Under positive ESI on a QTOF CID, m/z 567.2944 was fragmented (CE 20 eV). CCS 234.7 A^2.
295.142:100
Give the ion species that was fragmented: [2M+Na]+
So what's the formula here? C16H20N2O2
